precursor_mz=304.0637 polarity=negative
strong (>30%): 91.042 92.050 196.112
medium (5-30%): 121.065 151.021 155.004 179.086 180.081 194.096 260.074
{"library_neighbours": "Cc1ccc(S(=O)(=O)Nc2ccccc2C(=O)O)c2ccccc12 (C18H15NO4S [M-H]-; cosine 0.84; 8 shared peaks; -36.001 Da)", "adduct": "[M-H]-", "candidate_formulas": "C10H15F4NO3S (+0.3 ppm), C11H8F5N5 (+3.2 ppm), C15H15NO4S (-3.9 ppm); 29 CHNOPSFCl formulas within 5 ppm", "formula": "C15H15NO4S", "precursor_ion": "C15H14NO4S-", "neutral_losses": "CO2 (carbon dioxide) to 260.074", "groups": "carboxylic acid, aniline nitrogen, sulfonamide, benzene ring", "smiles": "Cc1ccc(C)c(S(=O)(=O)Nc2ccccc2C(=O)O)c1", "instrument": "Orbitrap ID-X", "collision_energy": "60% (normalized)"}
